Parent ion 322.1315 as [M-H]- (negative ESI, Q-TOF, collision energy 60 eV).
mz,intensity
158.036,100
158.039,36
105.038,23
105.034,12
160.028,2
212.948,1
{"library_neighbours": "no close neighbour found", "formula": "C17H17N5O2", "precursor_ion": "C17H16N5O2-", "fragments": "105.034 C7H5O-", "smiles": "COC(C(=O)Nc1cccc(-c2nnnn2C)c1)c1ccccc1"}
